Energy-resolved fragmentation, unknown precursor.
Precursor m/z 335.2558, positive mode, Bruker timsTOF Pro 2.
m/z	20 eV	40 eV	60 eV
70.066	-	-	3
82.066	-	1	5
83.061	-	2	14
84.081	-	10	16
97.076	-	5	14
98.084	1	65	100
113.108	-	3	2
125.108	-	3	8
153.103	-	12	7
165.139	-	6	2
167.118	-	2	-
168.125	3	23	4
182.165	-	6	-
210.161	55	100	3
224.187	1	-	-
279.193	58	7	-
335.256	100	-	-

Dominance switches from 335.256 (C17H31N6O+) to 98.084 (C5H10N2+) across the collision energy range.
How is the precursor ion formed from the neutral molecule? [M+H]+
Annotate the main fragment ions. 279.193 C13H23N6O+, 210.161 C11H20N3O+, 168.125 C7H14N5+, 153.103 C8H13N2O+, 98.084 C5H10N2+, 97.076 C5H9N2+, 84.081 C5H10N+, 83.061 C4H7N2+
Deduce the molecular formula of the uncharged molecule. C17H30N6O
Putative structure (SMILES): C1CCC(N2CCN(Cc3ncnn3C(C)(C)C)CC2)C(=O)NC1
